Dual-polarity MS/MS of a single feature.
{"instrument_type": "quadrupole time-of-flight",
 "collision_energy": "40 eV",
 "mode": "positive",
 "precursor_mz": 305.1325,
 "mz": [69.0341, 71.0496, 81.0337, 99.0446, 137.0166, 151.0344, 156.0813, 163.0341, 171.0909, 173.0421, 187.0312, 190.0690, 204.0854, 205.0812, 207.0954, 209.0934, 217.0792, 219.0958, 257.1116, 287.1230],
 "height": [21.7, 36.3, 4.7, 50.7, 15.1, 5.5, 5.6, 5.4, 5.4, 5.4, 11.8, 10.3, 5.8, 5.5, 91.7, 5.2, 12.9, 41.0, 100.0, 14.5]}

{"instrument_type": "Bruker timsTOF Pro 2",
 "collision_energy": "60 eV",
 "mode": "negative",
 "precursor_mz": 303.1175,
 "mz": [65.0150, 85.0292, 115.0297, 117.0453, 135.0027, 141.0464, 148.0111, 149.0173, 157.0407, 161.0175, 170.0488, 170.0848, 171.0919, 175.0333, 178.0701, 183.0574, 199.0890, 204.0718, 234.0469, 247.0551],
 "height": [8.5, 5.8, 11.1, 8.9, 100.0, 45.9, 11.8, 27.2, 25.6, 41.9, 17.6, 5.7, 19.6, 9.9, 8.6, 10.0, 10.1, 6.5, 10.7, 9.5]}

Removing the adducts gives 304.1252 from 305.1325 as [M+H]+, 304.1248 from 303.1175 as [M-H]-.
Formula: C16H20N2O2S
Fragments: from the [M-H]- precursor, 234.0469 C11H10N2O2S-; 161.0175 C8H5N2S-; 149.0173 C7H5N2S-; 148.0111 C7H4N2S-; 135.0027 C6H3N2S-
Smiles: N#Cc1c(NC(=O)C2CCOC2)sc2c1CCCCCC2
